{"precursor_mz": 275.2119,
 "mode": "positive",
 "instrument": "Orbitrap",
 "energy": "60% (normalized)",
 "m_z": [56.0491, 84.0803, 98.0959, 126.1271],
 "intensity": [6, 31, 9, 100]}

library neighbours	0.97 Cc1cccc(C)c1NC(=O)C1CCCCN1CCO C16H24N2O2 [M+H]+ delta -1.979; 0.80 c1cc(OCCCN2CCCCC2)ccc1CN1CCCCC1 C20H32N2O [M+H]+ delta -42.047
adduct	[M+H]+
formula	C17H26N2O
diagnostic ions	84.0803 = tetrahydropyridinium (piperidine type)
groups	amide, tertiary amine, benzene ring, piperidine
name	Ropivacaine
smiles	CCCN1CCCCC1C(=O)Nc1c(C)cccc1C
